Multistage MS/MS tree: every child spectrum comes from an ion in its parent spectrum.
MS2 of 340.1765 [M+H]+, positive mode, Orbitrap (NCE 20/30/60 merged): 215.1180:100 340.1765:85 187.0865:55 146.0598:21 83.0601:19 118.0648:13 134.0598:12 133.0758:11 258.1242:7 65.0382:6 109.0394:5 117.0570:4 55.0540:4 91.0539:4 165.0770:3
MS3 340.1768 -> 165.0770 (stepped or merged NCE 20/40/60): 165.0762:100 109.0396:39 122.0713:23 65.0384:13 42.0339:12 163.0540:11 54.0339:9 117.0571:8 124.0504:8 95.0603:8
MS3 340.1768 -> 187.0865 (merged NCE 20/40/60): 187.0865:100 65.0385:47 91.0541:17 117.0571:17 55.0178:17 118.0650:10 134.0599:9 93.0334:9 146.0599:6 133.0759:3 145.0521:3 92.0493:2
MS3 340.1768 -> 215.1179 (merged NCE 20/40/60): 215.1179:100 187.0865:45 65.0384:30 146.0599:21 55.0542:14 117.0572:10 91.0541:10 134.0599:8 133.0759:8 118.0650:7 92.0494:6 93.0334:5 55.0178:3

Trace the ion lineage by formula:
C18H22N5O2+ -(C11H13NO)-> C7H9N4O+
C18H22N5O2+ -(C7H11N3O)-> C11H11N2O+
C18H22N5O2+ -(C5H7N3O)-> C13H15N2O+
{"formula": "C18H21N5O2", "smiles": "CC(=NNC(=O)c1ccn(C)n1)c1ccc(NC(=O)C2CCC2)cc1"}
